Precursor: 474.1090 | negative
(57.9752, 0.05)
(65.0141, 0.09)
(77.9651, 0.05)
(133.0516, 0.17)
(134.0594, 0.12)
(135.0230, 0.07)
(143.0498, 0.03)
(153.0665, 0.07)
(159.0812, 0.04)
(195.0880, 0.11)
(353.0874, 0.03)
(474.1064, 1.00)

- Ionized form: [M-H]-
- What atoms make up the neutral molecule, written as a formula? C18H23F2N5O4S2
- Precursor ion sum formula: C18H22F2N5O4S2-
- Annotated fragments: 135.0230 C3H7N2O2S-, 77.9651 NO2S-, 57.9752 CNS-
- m/z 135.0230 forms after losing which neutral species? C15H15F2N3O2S
- Structural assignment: CC(Nc1cc(NS(=O)(=O)N2CCC2)nc(SCc2cccc(F)c2F)n1)C(O)CO
- Instrument: Orbitrap ID-X
- CE: stepped or merged NCE 20/45/60
